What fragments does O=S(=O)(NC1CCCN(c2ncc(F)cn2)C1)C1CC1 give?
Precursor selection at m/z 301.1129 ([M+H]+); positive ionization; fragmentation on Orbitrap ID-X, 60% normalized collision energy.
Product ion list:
Abundant, over 30%: m/z 126.046 [C5H5FN3+] / 152.062 [C7H7FN3+] / 180.093 [C9H11FN3+]
Less abundant, 5 to 30%: m/z 55.054 [C4H7+] / 67.054 [C5H7+] / 114.046 [C4H5FN3+] / 124.031 [C5H3FN3+]
Low abundance, up to 5%: m/z 115.030
